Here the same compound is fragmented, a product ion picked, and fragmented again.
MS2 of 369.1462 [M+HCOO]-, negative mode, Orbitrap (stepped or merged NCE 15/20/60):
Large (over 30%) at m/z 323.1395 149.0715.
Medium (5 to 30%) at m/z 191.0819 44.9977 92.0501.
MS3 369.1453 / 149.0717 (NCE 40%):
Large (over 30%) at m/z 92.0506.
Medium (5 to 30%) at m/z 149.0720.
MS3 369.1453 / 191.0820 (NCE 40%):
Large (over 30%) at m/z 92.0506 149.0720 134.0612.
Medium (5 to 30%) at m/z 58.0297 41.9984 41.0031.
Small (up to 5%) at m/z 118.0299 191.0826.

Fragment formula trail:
C20H21N2O5-, minus C12H12O4 gives C8H9N2O-
C20H21N2O5-, minus C10H10O3 gives C10H11N2O2-
formula	C19H20N2O3
smiles	CNC(=O)c1cccc(NC(=O)CC2OCCc3ccccc32)c1
